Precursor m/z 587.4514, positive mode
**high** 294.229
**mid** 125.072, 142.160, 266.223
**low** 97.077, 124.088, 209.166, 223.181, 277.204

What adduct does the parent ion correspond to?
[2M+H]+
Candidate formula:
C15H27N5O
Assigned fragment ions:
294.229 C15H28N5O+; 277.204 C15H25N4O+; 142.160 C9H20N+
Enter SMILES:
NCCCn1cc(C(=O)NCCCC2CCCCC2)nn1
Which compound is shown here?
1-(3-aminopropyl)-N-(3-cyclohexylpropyl)-1H-1,2,3-triazole-4-carboxamide
Which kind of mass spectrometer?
Bruker timsTOF Pro 2
Energy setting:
stepped 20/40/60 eV
CCS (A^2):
252.5
